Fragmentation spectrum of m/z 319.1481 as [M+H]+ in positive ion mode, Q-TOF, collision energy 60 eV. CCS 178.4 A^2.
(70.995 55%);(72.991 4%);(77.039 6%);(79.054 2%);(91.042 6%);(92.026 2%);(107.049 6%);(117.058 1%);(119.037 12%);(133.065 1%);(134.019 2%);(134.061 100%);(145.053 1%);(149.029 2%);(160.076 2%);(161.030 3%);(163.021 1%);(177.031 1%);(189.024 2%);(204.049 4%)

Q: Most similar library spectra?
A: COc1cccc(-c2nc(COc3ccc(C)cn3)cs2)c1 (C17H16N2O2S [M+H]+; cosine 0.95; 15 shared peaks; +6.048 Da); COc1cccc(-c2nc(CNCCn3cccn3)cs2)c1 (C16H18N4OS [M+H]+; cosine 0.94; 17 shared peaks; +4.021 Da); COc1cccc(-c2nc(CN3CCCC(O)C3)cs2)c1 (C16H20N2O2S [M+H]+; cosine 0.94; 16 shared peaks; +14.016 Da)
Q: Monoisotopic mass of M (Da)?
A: 318.1402
Q: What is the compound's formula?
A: C17H22N2O2S
Q: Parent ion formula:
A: C17H23N2O2S+
Q: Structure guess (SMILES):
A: COc1cccc(-c2nc(CNC(C)C3CCCO3)cs2)c1
